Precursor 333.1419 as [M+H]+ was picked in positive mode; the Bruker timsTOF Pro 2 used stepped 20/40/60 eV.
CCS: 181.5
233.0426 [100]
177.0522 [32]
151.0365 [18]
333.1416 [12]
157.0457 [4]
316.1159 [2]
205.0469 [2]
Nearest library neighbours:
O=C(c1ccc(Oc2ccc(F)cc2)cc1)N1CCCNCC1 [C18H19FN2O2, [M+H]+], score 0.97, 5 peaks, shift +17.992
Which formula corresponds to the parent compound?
C18H18F2N2O2
Propose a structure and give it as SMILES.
NC1CCN(C(=O)c2ccc(Oc3ccc(F)cc3F)cc2)CC1
Best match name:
1-[4-(2,4-difluorophenoxy)benzoyl]piperidin-4-amine
